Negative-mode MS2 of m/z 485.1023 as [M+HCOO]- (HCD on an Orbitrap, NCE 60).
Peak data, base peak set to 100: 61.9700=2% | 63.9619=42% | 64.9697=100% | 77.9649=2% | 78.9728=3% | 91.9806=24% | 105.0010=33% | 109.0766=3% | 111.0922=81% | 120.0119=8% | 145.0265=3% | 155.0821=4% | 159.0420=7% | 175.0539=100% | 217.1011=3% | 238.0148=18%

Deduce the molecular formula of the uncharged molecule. C17H23F3N2O4S2
Functional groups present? sulfonamide; benzene ring; piperidine; trifluoromethyl
Deduced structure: O=S(=O)(Cc1ccc(C(F)(F)F)cc1)NCC1CCN(S(=O)(=O)C2CC2)CC1
